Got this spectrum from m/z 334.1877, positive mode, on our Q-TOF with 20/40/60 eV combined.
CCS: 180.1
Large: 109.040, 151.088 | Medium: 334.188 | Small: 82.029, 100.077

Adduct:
[M+H]+
Which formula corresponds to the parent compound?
C16H23N5O3
Diagnostic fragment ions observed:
100.077 = methylene-morpholinium
What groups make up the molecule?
amide; morpholine; pyrazole
SMILES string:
n1cc(C(=O)N2CCOC(C)C2c2nc(C)no2)c(C)n1C(C)C
